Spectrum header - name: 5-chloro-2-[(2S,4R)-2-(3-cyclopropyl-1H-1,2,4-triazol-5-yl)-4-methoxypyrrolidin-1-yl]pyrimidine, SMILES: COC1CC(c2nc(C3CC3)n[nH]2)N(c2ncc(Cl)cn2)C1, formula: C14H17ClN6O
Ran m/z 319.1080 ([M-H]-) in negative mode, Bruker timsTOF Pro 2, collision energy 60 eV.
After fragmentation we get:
mz=128.001 int=100,
mz=92.026 int=54,
mz=100.991 int=17,
mz=134.071 int=15,
mz=146.073 int=6,
mz=65.015 int=5,
mz=147.080 int=5,
mz=132.056 int=3
Collision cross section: 179.8
